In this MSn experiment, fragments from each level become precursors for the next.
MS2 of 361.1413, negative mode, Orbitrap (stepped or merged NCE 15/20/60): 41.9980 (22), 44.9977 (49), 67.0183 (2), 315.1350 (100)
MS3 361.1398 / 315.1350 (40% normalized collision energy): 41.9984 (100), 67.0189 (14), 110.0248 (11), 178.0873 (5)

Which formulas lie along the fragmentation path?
C18H21N2O6-, minus CH2O2 gives C17H19N2O4-
1. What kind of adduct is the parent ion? [M+HCOO]-
2. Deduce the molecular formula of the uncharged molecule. C17H20N2O4
3. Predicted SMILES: CCCOc1cccc(C(=O)NCCNC(=O)c2ccco2)c1
4. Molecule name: N-{2-[(3-propoxybenzoyl)amino]ethyl}-2-furamide
